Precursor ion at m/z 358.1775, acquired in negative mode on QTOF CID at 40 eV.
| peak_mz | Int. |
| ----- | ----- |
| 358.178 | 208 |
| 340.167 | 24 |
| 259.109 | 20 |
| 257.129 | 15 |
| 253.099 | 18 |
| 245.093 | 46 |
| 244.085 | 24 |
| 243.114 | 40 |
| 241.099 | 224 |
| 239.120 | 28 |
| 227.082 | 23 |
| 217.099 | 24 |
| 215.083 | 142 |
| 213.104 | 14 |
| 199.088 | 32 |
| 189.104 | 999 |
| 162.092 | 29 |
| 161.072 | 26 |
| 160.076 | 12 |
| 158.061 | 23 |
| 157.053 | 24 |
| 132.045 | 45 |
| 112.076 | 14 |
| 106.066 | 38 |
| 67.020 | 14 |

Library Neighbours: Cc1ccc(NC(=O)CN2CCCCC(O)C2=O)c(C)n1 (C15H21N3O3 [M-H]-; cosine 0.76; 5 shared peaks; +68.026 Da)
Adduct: [M-H]-
Formula: C19H25N3O4
Fragments: 245.093 C13H13N2O3-; 243.114 C14H15N2O2-; 241.099 C14H13N2O2-; 215.083 C12H11N2O2-; 199.088 C12H11N2O-; 189.104 C11H13N2O-; 132.045 C8H6NO-; 106.066 C7H8N-
Smiles: Cc1ccc(C(=O)NC2CC2)cc1NC(=O)C1CCC(C(=O)N(C)C)O1
